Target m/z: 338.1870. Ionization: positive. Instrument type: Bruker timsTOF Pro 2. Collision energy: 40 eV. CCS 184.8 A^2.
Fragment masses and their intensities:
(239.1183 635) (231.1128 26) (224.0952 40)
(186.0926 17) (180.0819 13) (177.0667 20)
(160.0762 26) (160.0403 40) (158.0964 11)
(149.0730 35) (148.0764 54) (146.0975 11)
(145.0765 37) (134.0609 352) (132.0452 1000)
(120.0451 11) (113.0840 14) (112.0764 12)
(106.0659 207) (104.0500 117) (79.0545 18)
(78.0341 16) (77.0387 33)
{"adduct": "[M+H]+", "neutral_mass": "337.1790", "formula": "C20H23N3O2", "rdbe": "11", "groups": "amide; aniline nitrogen; benzene ring", "smiles": "CN(C(=O)c1cccc(NCC(=O)NCC2CC2)c1)c1ccccc1"}
